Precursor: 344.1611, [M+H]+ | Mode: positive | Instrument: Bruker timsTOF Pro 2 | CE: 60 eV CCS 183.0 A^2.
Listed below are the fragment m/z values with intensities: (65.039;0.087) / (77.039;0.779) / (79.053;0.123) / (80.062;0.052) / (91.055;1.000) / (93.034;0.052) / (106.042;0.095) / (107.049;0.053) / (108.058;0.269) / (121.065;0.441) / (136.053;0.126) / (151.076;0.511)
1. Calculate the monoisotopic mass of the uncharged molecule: 343.1532
2. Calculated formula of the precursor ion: C18H22N3O4+
3. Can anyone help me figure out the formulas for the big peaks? 151.076 C9H11O2+, 121.065 C8H9O+, 91.055 C7H7+, 79.053 C6H7+, 77.039 C6H5+
4. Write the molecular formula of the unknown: C18H21N3O4
5. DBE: 10
6. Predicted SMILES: COc1cc(CN(C)C(=O)c2cc(=O)[nH]c(C3CC3)n2)cc(OC)c1
